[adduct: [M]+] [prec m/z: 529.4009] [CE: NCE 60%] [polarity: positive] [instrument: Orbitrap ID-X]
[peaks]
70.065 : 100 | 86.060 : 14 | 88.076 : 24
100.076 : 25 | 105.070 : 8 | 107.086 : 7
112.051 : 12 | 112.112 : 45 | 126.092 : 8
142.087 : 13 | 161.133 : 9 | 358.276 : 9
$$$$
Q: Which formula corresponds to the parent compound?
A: C32H53N2O4+
Q: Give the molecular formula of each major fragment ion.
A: 112.112 C7H14N+; 100.076 C5H10NO+; 70.065 C4H8N+
Q: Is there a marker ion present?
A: 100.076 = methylene-morpholinium, 70.065 = pyrrolinium (proline/pyrrolidine immonium)
Q: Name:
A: Rocuronium
Q: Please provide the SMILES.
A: C=CC[N+]1(C2CC3C4CCC5CC(O)C(N6CCOCC6)CC5(C)C4CCC3(C)C2OC(C)=O)CCCC1
